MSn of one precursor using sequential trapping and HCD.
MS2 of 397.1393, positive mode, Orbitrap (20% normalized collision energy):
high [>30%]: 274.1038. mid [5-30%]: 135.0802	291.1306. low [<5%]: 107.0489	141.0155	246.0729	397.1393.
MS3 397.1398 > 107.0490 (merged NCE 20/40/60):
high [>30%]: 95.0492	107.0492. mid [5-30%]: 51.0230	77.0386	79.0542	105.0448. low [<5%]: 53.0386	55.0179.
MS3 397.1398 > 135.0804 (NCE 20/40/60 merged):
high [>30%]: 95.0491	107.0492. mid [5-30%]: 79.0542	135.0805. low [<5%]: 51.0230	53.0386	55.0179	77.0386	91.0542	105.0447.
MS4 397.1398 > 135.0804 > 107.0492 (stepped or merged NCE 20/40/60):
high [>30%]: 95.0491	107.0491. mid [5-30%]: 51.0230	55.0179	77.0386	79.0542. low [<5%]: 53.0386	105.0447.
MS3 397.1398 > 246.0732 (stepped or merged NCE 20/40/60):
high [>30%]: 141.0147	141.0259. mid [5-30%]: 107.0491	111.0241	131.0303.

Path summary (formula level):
C19H23F2N2O3S+ -(C5H13NO2S)-> C14H10F2NO+
Adduct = [M+H]+
Formula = C19H22F2N2O3S
Class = Anilides
Smiles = CC(CNS(=O)(=O)C(C)C)c1ccc(NC(=O)c2cc(F)cc(F)c2)cc1
